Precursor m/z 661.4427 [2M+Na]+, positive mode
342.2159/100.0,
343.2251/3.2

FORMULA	C18H29N3O2
INSTRUMENT	Bruker timsTOF Pro 2
COLLISION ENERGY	60 eV
CCS	262.3
